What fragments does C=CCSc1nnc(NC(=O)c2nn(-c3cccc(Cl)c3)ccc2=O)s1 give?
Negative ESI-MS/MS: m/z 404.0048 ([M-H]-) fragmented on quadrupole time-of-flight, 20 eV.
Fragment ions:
(178.0065 0.78)
(183.9524 0.02)
(205.0172 0.39) <C10H6ClN2O->
(224.9906 0.10)
(245.0236 0.05)
(246.0074 0.04) <C11H5ClN3O2->
(273.0186 0.15)
(304.9912 0.23)
(334.9710 0.06)
(362.9650 1.00) <C13H6ClN5O2S2->
(404.0042 0.53) <C16H11ClN5O2S2->
Ion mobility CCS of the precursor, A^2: 203.8
